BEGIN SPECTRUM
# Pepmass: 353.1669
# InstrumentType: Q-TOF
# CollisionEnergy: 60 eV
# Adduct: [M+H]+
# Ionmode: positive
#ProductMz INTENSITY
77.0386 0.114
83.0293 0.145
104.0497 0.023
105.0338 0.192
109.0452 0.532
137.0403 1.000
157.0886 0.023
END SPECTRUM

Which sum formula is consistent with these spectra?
C21H21FN2O2
Structure, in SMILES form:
Cc1ccc(C(=O)NCC(C)(C)c2coc(-c3ccccc3)n2)c(F)c1
